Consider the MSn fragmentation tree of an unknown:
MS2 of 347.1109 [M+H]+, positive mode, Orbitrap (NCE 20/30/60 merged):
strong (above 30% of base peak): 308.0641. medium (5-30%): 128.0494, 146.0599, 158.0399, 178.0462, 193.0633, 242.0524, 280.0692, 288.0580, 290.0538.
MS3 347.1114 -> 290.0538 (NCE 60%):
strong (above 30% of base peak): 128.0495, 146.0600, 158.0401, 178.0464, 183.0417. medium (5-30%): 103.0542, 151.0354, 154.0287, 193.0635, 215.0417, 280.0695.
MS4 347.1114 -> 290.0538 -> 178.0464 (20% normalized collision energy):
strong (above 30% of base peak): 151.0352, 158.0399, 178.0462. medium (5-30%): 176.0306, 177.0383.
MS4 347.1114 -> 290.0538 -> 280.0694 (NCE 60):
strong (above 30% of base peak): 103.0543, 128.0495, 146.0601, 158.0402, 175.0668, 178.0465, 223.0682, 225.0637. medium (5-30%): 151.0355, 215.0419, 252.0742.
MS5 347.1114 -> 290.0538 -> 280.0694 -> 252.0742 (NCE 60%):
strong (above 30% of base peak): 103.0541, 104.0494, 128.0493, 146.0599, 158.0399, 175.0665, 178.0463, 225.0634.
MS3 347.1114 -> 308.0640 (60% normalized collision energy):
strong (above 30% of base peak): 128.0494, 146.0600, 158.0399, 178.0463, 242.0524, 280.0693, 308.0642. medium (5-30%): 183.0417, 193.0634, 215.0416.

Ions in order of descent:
C17H14F3N4O+ -(C3H7N)-> C14H7F3N3O+
C17H14F3N4O+ -(FH6N)-> C17H8F2N3O+
Write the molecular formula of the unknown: C17H13F3N4O. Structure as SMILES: C=CCNC(=O)c1cnn2c(C(F)(F)F)cc(-c3ccccc3)nc12.
